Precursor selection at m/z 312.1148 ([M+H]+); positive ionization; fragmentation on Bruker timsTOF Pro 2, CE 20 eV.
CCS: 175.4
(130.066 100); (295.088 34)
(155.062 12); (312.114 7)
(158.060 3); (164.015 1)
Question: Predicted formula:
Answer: C17H14FN3O2
Question: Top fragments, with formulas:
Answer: 295.088 C17H12FN2O2+; 158.060 C10H8NO+; 155.062 C7H8FN2O+; 130.066 C9H8N+
Question: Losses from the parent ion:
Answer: H3N (ammonia) to 295.088
Question: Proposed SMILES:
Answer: NC(=O)c1cc(NC(=O)Cc2c[nH]c3ccccc23)ccc1F
